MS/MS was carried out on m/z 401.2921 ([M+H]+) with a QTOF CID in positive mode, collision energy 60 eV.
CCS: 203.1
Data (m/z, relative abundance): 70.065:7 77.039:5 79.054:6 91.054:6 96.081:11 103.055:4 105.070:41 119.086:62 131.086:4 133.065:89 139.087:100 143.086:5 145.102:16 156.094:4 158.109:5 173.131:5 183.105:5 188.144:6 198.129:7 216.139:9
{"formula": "C23H36N4O2", "smiles": "Cc1cccc(C2CCCCN2C(=O)NC2CCN(CC(=O)N(C)C)CC2)c1C"}
